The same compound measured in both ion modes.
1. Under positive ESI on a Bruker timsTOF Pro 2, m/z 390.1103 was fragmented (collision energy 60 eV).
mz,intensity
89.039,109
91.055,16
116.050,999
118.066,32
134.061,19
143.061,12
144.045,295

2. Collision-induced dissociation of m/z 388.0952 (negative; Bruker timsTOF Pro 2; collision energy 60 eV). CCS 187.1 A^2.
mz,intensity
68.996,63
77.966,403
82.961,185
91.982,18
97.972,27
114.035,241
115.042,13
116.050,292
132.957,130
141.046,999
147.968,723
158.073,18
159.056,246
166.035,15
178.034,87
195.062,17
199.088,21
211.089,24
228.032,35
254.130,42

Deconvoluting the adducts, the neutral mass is 389.1030 from 390.1103 as [M+H]+, 389.1025 from 388.0952 as [M-H]-.
Formula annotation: C16H18F3N3O3S. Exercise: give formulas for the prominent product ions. from the [M-H]- precursor, 159.056 C9H7N2O-; 147.968 CHF3NO2S-; 141.046 C9H5N2-; 116.050 C8H6N-; 77.966 NO2S-. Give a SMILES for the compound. O=C(NCC1CCN(S(=O)(=O)C(F)(F)F)CC1)c1cccc2cc[nH]c12. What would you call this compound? N-[(1-trifluoromethanesulfonylpiperidin-4-yl)methyl]-1H-indole-7-carboxamide.
